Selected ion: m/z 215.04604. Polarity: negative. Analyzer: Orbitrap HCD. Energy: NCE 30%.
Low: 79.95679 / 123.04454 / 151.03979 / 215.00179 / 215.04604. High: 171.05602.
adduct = [M-H]-
candidate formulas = C9H10F2N2S (+0.2 ppm), C11H8N2O3 (-0.8 ppm), C8H12ClF3O (+2.0 ppm), C7H12F3O2P (+2.8 ppm), C6H9ClN6O (+3.1 ppm)
formula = C11H8N2O3
fragments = 171.05602 C10H7N2O-
smiles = c1ccnc(-c2ccc(C(=O)O)c(=O)[nH]2)c1
